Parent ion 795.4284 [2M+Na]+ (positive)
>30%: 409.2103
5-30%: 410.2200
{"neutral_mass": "386.2206", "formula": "C22H30N2O4", "fragments": "409.2103 C22H30N2NaO4+", "instrument": "Bruker timsTOF Pro 2", "collision_energy": "60 eV", "ccs": "286.4"}
